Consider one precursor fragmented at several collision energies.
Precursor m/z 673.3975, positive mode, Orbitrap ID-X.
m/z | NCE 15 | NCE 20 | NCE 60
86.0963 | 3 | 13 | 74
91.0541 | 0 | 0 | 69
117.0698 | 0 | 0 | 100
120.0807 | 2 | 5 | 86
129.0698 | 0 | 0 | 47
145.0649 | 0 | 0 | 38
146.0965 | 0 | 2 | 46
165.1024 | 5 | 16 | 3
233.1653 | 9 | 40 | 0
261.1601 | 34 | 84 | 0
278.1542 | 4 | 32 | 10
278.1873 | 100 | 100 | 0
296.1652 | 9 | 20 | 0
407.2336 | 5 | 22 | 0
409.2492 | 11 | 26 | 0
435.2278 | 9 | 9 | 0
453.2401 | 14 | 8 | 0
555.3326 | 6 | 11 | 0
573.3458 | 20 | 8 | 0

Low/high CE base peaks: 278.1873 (C15H24N3O2+) / 117.0698 (C9H9+).
ADDUCT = [M+H]+
FRAGMENTS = 555.3326 C34H43N4O3+; 453.2401 C26H33N2O5+; 409.2492 C25H33N2O3+; 407.2336 C25H31N2O3+; 296.1652 C19H22NO2+; 278.1873 C15H24N3O2+; 278.1542 C19H20NO+; 261.1601 C15H21N2O2+
FORMULA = C39H52N4O6
CLASS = Organic acids and derivatives > Peptidomimetics > Hybrid peptides
SMILES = CC(C)CC(NC(=O)C(Cc1ccccc1)CC(O)C(Cc1ccccc1)NC(=O)OC(C)(C)C)C(=O)NC(Cc1ccccc1)C(N)=O
